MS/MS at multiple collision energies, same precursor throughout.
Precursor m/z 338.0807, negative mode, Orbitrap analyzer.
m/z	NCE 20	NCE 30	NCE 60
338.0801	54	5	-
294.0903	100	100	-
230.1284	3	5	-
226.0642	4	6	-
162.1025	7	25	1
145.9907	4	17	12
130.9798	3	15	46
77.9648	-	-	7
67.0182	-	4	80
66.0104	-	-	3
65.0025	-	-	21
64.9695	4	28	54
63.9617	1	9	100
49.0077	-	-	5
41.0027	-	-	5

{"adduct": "[M-H]-", "fragments": "294.0903 C13H16N3O3S-, 162.1025 C9H12N3-, 145.9907 C4H4NO3S-", "formula": "C14H17N3O5S", "smiles": "Cn1cc(C(=O)O)c(C2CCCN(S(=O)(=O)c3ccoc3)C2)n1"}
